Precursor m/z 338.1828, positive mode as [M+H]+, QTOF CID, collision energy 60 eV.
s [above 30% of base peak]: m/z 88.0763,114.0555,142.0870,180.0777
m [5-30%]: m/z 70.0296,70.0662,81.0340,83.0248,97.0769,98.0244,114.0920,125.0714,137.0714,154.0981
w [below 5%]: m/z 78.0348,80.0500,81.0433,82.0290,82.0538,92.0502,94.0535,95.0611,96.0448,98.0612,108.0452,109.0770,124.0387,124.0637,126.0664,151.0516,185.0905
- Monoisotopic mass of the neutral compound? 337.1750
- Which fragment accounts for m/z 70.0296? C3H4NO+
- Diagnostic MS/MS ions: 70.0662 = pyrrolinium (proline/pyrrolidine immonium)
- Molecular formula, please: C15H23N5O4
- Sum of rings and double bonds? 7
- Anyone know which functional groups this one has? amide; urea; morpholine; pyrrolidine
- Top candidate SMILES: C1CN(C(=O)CCNC(=O)N2CCC(c3nc(C)no3)C2)CCO1
